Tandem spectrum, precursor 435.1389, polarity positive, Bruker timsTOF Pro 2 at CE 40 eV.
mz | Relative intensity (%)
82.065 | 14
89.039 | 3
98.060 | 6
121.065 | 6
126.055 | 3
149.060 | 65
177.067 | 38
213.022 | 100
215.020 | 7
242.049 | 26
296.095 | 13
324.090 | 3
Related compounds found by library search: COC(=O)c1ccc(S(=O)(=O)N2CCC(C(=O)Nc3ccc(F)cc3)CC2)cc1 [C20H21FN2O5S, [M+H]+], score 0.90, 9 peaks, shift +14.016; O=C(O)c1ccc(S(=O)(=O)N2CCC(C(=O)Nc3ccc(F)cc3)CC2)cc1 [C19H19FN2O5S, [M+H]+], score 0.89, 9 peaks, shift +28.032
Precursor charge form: [M+H]+
Elemental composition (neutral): C21H23FN2O5S
Structure, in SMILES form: c1(NC(=O)C2CCN(S(=O)(=O)c3ccc(CC(=O)OC)cc3)CC2)ccc(F)cc1
